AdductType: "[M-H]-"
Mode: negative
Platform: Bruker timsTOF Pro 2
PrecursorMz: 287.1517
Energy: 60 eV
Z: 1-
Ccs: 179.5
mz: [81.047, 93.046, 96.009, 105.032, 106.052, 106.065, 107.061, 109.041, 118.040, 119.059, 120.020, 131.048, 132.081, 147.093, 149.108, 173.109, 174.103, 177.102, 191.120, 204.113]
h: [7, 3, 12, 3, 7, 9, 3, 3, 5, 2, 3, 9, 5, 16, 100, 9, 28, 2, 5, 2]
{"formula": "C15H20N4O2", "smiles": "C1CCCCC1c1cc(C(=O)NCc2cc(C)no2)[nH]n1"}
